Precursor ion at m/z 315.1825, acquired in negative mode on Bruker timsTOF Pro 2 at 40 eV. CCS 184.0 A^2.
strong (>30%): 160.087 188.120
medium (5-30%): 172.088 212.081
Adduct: [M-H]-
Neutral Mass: 316.1899
Candidate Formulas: C17H24N4O2 (-0.5 ppm), C8H26FN8O2P (-0.8 ppm), C9H26ClFN8O (-1.4 ppm), C10H24N10S (-2.6 ppm); 19 CHNOPSFCl formulas within 10 ppm
Formula: C17H24N4O2
Smiles: Cc1cc2nc(C)c(CCC(=O)NCC(O)C3CC3)c(C)n2n1
